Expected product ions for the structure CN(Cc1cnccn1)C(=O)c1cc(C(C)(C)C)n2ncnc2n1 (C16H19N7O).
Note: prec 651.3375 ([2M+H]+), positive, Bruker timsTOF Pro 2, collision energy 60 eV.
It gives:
Peak m/z	int
326.173	100
298.177	10
205.109	4
203.092	3
175.097	11
150.067	4
123.081	3
122.074	3
93.045	3
CCS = 246.8
